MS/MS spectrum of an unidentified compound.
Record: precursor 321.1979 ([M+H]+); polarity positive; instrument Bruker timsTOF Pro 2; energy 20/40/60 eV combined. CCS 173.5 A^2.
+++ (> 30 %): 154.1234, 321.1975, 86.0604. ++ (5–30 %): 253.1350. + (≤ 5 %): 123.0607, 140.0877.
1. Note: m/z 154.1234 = C9H16NO+
2. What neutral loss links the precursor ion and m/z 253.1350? C5H8
3. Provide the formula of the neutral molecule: C18H25FN2O2
4. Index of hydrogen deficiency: 7
5. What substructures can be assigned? amide; tertiary amine; benzene ring; morpholine; aryl fluoride
6. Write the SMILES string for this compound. O=C(NCCc1cccc(F)c1)C1COCCN1C1CCCC1
